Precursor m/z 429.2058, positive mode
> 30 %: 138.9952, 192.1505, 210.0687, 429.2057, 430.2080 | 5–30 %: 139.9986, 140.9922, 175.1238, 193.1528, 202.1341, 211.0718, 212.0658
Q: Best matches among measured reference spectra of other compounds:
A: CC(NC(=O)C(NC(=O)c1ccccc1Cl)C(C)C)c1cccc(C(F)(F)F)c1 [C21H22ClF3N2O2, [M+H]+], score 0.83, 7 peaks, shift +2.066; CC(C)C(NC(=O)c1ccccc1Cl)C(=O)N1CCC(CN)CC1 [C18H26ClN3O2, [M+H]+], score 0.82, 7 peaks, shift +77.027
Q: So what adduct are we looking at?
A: [M+H]+
Q: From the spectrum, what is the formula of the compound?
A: C23H29ClN4O2
Q: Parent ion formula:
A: C23H30ClN4O2+
Q: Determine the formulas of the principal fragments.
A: 210.0687 C11H13ClNO+, 202.1341 C12H16N3+, 175.1238 C11H15N2+, 138.9952 C7H4ClO+
Q: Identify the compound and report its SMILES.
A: CC(C)C(NC(=O)c1ccccc1Cl)C(=O)NCC1CCN(c2ccncc2)CC1
Q: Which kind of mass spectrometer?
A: Bruker timsTOF Pro 2
Q: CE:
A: 40 eV
Q: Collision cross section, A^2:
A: 196.3
